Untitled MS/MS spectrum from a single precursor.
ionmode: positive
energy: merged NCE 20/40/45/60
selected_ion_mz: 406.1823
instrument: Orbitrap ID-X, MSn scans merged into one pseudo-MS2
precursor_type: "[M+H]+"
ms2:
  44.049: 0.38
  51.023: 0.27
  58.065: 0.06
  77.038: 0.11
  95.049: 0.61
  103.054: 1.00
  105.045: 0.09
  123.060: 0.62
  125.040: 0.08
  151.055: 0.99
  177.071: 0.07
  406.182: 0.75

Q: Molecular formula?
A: C22H25F2NO4
Q: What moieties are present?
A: alcohol; secondary amine; benzene ring; aryl fluoride
Q: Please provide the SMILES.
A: OC(CNCC(O)C1CCc2cc(F)ccc2O1)C1CCc2cc(F)ccc2O1
Q: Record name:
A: Levonebivolol
